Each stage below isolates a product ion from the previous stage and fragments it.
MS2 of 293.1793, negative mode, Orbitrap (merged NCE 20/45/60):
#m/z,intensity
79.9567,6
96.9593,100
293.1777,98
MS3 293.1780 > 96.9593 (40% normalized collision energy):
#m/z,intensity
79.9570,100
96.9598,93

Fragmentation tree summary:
C14H29O4S- -(C14H28)-> HO4S-
{"adduct": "[M-H]-", "formula": "C14H30O4S", "smiles": "CCCCCCCCCCCCCCOS(=O)(=O)O", "name": "myristyl sulfate"}
